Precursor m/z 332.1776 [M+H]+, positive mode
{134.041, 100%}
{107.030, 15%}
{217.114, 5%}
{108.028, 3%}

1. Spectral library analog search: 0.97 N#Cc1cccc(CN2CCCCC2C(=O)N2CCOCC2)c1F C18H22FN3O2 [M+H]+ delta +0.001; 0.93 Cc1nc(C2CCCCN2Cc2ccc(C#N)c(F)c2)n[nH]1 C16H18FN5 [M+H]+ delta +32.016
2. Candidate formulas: C18H22FN3O2 (+2.2 ppm), C17H27ClFNO2 (-3.4 ppm), C11H19F2N9O (+6.8 ppm); 36 CHNOPSFCl formulas within 10 ppm
3. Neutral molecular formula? C18H22FN3O2
4. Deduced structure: N#Cc1ccc(CN2CCCCC2C(=O)N2CCOCC2)cc1F
5. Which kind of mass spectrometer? Bruker timsTOF Pro 2
6. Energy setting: 60 eV
7. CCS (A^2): 183.5
